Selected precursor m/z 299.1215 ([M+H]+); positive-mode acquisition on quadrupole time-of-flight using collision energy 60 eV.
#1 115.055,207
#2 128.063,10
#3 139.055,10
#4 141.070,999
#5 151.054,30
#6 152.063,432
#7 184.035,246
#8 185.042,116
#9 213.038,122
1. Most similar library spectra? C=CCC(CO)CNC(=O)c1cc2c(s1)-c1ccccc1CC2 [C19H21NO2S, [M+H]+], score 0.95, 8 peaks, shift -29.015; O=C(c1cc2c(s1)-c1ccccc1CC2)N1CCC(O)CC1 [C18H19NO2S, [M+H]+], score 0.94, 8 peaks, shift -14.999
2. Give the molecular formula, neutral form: C17H18N2OS
3. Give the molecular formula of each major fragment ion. 213.038 C13H9OS+, 185.042 C12H9S+, 184.035 C12H8S+
4. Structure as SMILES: NC1CCN(C(=O)c2cc3c(s2)-c2ccccc2CC3)C1
